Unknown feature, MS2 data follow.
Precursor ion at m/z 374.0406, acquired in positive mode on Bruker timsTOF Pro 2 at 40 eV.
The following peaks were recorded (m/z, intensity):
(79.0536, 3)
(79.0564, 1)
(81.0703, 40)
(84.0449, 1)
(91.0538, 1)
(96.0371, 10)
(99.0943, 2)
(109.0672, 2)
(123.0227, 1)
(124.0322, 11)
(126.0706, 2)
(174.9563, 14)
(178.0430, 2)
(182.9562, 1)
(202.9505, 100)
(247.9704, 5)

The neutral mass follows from [M+H]+ as 374.0406 - 1.0073 = 373.0333 Da.
Elemental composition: C15H17BrFNO4, +2.2 ppm, RDBE 7.
Peak-by-peak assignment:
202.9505 C7H5BrFO+, loss of C8H13NO3
174.9563 C6H5BrF+, loss of C9H13NO4
124.0322 C7H5FO+, loss of C8H13BrNO3
96.0371 C6H5F+, loss of C9H13BrNO4
81.0703 C6H9+, loss of C9H9BrFNO4
Correct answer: O=C(COc1ccc(Br)cc1F)NC1CCC(C(=O)O)CC1 with formula C15H17BrFNO4
